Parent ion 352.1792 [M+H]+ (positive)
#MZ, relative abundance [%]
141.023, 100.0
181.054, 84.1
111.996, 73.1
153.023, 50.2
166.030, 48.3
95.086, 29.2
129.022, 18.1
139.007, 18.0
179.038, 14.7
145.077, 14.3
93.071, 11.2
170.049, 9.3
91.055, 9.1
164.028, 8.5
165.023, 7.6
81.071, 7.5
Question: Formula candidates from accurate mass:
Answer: C14H27FN3O4P (-1.1 ppm), C18H26ClN3O2 (+1.6 ppm), C13H23F6N3O (-7.4 ppm), C15H30ClN3O2S (-8.0 ppm); 42 CHNOPSFCl formulas within 10 ppm
Question: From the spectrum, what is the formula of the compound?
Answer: C18H26ClN3O2
Question: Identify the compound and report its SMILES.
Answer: CCC1CC(CC(=O)NC2CCN(c3ncccc3Cl)C2)CCO1
Question: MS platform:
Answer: Bruker timsTOF Pro 2
Question: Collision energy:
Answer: 60 eV
Question: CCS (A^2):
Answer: 186.4
